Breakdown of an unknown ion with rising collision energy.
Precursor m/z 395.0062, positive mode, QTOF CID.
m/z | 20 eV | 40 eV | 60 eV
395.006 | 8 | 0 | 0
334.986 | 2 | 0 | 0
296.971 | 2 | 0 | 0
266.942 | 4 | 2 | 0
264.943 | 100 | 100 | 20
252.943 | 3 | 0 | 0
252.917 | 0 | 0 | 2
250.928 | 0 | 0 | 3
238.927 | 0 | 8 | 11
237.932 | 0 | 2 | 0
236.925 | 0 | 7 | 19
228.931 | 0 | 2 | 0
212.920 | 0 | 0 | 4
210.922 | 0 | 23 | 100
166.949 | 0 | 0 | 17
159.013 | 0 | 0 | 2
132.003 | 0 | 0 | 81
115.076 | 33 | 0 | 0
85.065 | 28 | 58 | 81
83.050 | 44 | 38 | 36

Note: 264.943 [C10H6BrN2S+] is the top peak at low CE, replaced by 210.922 [C8H4BrS+] once the energy is high.
{"adduct": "[M+H]+", "fragments": "264.943 C10H6BrN2S+; 210.922 C8H4BrS+; 132.003 C8H4S+; 115.076 C6H11O2+; 85.065 C5H9O+; 83.050 C5H7O+", "formula": "C16H15BrN2O3S", "smiles": "COC(c1nc(-c2ccc3scc(Br)c3c2)no1)C1CCOC1"}
